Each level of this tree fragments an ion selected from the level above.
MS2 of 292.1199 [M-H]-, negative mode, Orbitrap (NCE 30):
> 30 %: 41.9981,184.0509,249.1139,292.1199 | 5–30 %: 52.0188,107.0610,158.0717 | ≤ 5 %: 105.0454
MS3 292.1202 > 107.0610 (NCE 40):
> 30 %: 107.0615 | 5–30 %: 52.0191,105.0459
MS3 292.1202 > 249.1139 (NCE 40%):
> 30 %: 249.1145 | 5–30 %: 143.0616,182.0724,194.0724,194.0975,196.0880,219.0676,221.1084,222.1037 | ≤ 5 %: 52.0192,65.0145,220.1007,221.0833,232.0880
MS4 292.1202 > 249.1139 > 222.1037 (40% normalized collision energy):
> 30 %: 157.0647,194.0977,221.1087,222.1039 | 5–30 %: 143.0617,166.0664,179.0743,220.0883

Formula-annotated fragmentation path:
C16H14N5O- -(C10H7N3O)-> C6H7N2-
C16H14N5O- -(CHNO)-> C15H13N4- -(CHN)-> C14H12N3-
Question: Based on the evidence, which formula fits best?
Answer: C16H15N5O
Question: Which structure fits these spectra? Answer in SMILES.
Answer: O=C(Nc1cccc(-c2ccn[nH]2)c1)c1n[nH]c2c1CCC2
